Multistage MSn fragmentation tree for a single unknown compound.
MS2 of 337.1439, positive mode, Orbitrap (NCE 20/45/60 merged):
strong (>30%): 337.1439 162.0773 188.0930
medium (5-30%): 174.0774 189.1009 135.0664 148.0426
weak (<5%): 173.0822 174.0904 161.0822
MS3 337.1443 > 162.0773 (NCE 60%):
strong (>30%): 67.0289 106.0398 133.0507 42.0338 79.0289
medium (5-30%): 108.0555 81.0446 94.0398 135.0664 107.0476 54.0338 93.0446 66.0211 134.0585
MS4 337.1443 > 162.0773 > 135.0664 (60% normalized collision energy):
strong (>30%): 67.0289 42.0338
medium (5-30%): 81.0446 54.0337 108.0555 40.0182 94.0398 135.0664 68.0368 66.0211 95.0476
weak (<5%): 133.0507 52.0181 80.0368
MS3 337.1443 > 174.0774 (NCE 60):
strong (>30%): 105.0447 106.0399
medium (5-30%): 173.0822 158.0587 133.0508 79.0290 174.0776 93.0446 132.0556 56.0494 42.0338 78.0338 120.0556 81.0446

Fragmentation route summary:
C14H21N6O2S+ -(C7H13NO2S)-> C7H8N5+ -(CHN)-> C6H7N4+
C14H21N6O2S+ -(C6H13NO2S)-> C8H8N5+
- Anyone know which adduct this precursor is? [M+H]+
- Identify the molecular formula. C14H20N6O2S
- Give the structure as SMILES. CN(CC1CN(c2ncnc3ncn(C)c23)C1)S(=O)(=O)C1CC1
